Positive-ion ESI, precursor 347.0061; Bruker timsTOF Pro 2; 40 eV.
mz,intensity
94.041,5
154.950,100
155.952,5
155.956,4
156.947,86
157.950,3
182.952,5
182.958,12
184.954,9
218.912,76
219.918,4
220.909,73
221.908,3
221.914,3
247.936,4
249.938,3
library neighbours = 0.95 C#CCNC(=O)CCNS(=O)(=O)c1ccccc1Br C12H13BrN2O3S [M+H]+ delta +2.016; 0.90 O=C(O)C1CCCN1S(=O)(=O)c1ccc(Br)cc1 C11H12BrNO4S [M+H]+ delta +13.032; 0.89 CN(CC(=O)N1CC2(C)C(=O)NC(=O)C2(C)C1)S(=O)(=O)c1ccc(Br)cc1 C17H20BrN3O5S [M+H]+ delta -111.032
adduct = [M+H]+
formula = C12H15BrN2O3S
fragments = 218.912 C6H4BrO2S+, 154.950 C6H4Br+, 94.041 C6H6O+
name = 3-(2-bromobenzenesulfonamido)-N-cyclopropylpropanamide
smiles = O=C(CCNS(=O)(=O)c1ccccc1Br)NC1CC1
